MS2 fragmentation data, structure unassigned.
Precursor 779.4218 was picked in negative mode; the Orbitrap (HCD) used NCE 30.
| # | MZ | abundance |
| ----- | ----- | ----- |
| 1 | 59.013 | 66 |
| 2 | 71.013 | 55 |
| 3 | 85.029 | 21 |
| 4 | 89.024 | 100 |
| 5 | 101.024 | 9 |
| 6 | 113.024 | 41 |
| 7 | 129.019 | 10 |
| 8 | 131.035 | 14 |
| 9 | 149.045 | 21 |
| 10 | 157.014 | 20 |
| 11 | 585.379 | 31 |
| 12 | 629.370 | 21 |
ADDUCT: [M-H]-
FORMULA: C41H64O14
SMILES: CC1(C)CCC2(C(=O)O)CCC3(C)C(=CCC4C5(C)CCC(OC6OC(C(=O)O)C(OC7OCC(O)C(O)C7O)C(O)C6O)C(C)(C)C5CCC43C)C2C1O
